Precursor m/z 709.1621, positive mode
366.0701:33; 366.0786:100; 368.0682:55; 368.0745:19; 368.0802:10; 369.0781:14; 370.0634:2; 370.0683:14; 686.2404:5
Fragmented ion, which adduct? [2M+Na]+
exact_mass_neutral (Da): 343.0854
Which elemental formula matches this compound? C15H19Cl2N3O2
Which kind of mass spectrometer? Bruker timsTOF Pro 2
CE: 40 eV
CCS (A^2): 239.4
